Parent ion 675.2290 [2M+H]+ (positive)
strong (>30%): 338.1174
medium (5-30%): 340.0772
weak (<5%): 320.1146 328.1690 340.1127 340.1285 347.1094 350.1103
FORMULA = C15H19N3O4S
INSTRUMENT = Bruker timsTOF Pro 2
COLLISION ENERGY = 20 eV
CCS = 244.3
